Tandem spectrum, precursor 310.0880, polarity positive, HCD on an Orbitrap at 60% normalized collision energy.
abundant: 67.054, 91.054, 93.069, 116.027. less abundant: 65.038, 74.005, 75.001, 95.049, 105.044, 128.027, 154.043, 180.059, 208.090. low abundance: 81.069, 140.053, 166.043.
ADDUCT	[M+H]+
FORMULA	C13H16ClN5S
PRECURSOR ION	C13H17ClN5S+
FRAGMENTS	208.090 C10H14N3S+; 116.027 C3H6N3S+; 93.069 C7H9+; 91.054 C7H7+; 67.054 C5H7+
SMILES	Cc1nsc(N2C3CCC2CC(n2cc(Cl)cn2)C3)n1
